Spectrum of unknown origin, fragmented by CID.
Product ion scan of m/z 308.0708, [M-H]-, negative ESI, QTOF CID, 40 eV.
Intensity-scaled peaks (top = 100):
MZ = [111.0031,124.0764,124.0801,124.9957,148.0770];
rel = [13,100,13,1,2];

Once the [M-H]- adduct is accounted for, M = 308.0708 + 1.0073 = 309.0781 Da.
Of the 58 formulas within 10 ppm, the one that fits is C13H15N3O4S (-0.8 ppm, RDBE 8).
Annotated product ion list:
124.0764 C7H10NO-, loss of C6H4N2O3S
111.0031 C4H3N2S-, loss of C9H11NO4
Annotation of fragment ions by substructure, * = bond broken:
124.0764 *c1cc(C(C)(C)C)on1
111.0031 *NCc1nc(*)cs1
Hence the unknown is CC(C)(C)c1cc(C(=O)NCc2nc(C(=O)O)cs2)no1, corresponding to C13H15N3O4S.
